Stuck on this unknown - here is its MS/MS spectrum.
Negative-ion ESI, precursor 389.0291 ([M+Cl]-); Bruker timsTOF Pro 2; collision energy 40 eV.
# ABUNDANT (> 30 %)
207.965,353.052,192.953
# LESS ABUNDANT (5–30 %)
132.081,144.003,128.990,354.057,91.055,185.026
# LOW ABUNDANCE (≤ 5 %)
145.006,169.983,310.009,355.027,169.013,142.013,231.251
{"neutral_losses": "ClH (hydrogen chloride) to 353.052", "formula": "C16H16ClFN2O2S", "smiles": "c1ccccc1C1CNCC1NS(=O)(=O)c1cc(F)cc(Cl)c1"}
